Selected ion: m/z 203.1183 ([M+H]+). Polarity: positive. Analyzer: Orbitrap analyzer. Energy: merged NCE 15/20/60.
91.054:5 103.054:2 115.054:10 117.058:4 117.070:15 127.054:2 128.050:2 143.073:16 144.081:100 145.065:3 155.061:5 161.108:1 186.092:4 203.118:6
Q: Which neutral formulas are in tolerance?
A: C12H14N2O (+2.0 ppm), C9H15FN2O2 (-3.6 ppm)
Q: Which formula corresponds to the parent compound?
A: C12H14N2O
Q: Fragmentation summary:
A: 186.092 C12H12NO+, 144.081 C10H10N+, 143.073 C10H9N+, 117.058 C8H7N+, 115.054 C9H7+
Q: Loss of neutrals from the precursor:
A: H3N (ammonia) to 186.092
Q: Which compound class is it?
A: Organoheterocyclic compounds > Indoles and derivatives > Indoles
Q: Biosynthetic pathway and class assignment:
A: Alkaloids / Tryptophan alkaloids
Q: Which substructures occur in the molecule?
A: amide, benzene ring, indole
Q: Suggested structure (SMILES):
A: c12ccccc1c(CCNC(C)=O)c[nH]2
Q: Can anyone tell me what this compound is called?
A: N-Acetyltryptamine
